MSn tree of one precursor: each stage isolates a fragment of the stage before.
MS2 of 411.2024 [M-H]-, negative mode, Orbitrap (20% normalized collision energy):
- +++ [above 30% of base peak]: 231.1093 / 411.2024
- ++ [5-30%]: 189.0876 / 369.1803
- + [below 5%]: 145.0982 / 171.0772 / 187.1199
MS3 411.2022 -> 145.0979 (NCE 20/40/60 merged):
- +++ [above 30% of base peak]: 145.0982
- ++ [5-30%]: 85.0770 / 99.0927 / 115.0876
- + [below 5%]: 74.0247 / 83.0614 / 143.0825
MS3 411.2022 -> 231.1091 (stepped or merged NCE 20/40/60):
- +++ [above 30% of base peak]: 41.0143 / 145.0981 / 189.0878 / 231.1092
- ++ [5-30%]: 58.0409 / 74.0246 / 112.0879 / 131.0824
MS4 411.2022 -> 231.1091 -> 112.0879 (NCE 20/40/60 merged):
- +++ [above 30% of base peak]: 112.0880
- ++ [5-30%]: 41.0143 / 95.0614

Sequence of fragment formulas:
C22H27N4O4- -(C16H14N2O2)-> C6H13N2O2-
C22H27N4O4- -(C14H12)-> C8H15N4O4- -(C3H5NO4)-> C5H10N3-
FORMULA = C22H28N4O4
CLASS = Diphenylmethanes
SMILES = O(CC(=O)NC(CCCN=C(N)N)C(=O)O)CC(c1ccccc1)c1ccccc1
